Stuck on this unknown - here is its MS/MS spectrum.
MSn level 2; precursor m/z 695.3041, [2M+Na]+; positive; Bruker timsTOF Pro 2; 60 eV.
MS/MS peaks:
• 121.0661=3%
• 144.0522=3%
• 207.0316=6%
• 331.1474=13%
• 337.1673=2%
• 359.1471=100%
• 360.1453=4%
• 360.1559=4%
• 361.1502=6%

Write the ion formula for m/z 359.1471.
C19H20N4NaO2+
Which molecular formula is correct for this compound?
C19H20N4O2
Count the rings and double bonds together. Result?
12
Functional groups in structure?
amide, methoxy, benzene ring, pyrrolidine
Structural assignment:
COc1ccc(C2CCCN2C(=O)Cn2nnc3ccccc32)cc1
